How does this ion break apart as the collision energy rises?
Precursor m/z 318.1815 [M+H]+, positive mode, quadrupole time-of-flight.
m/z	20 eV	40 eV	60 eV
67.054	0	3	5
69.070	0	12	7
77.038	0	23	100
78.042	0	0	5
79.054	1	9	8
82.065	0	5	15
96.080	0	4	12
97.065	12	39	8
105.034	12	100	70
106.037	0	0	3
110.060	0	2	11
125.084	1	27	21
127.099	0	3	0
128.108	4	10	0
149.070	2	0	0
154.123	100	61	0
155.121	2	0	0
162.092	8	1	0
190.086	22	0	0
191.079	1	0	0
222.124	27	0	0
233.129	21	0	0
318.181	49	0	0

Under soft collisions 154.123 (C9H16NO+) leads; under hard collisions 77.038 (C6H5+) leads.
{"fragments": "222.124 C11H16N3O2+, 154.123 C9H16NO+, 128.108 C7H14NO+, 125.084 C7H11NO+, 110.060 C6H8NO+, 97.065 C6H9O+, 96.080 C6H10N+, 82.065 C5H8N+", "formula": "C17H23N3O3", "smiles": "CC(c1nnc(-c2ccccc2)o1)N(C)CC1(O)CCOCC1"}
